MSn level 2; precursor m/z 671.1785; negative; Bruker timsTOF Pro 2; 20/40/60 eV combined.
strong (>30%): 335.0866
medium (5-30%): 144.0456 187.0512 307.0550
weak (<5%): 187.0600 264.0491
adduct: [2M-H]-
formula: C19H16N2O2S
precursor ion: C38H31N4O4S2-
smiles: O=C(NC1CCSc2ccccc21)c1cc2ccccc2c(=O)[nH]1
